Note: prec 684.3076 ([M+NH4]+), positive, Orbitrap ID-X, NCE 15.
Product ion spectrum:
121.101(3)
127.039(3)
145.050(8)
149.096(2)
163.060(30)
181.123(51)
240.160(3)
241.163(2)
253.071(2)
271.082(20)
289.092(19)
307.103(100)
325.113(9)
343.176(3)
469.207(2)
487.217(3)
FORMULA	C29H46O17
SMILES	C=CC(C)(CCC=C(C)C(=O)OC)OC1OC(COC(=O)CC(C)(O)CC(=O)O)C(OC2OC(CO)C(O)C(O)C2O)C(O)C1O
